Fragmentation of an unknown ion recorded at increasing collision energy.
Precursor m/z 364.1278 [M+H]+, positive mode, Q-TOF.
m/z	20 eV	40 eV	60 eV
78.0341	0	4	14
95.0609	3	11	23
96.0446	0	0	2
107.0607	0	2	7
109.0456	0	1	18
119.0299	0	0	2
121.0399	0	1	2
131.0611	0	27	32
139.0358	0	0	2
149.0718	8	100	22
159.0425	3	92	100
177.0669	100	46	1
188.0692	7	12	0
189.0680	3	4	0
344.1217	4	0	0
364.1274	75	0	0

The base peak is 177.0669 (C9H9N2O2+) when the collision energy is low and 159.0425 (C8H6F3+) when it is high.
{"fragments": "188.0692 C9H9F3N+, 177.0669 C9H9N2O2+, 159.0425 C8H6F3+, 95.0609 C5H7N2+, 78.0341 C5H4N+", "formula": "C18H16F3N3O2", "smiles": "O=C(Nc1ccccn1)C1CC(=O)N(Cc2cccc(C(F)(F)F)c2)C1"}
